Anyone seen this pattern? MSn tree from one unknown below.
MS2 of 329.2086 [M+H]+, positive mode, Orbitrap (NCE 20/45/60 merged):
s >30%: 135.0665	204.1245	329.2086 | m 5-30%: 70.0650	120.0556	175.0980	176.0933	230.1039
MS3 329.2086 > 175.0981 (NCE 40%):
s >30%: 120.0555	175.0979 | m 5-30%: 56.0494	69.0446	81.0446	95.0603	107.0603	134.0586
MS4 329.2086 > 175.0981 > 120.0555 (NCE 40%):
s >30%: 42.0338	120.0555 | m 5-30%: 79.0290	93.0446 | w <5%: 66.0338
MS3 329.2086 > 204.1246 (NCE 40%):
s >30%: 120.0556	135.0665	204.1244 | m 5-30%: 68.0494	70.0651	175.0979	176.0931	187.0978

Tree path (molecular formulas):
C17H25N6O+ -(C8H14N2O)-> C9H11N4+ -(C3H5N)-> C6H6N3+
C17H25N6O+ -(C7H11NO)-> C10H14N5+
{"formula": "C17H24N6O", "smiles": "CC1CCCC1NC(=O)N1CCC(Nc2ccc3nccn3n2)C1"}
